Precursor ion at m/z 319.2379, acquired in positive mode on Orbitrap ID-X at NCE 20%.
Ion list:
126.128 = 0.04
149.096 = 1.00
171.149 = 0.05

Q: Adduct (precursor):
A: [M+H]+
Q: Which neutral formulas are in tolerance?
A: C19H30N2O2 (-0.3 ppm), C14H31ClN6 (+2.4 ppm), C12H30N8S (-2.5 ppm), C16H31FN2O3 (-3.9 ppm), C12H27FN8O (+4.5 ppm)
Q: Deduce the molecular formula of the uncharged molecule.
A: C19H30N2O2
Q: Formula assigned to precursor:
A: C19H31N2O2+
Q: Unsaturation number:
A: 6
Q: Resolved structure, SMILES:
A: COc1ccc(C)cc1C(C)NC(=O)C(N)CC1CCCCC1
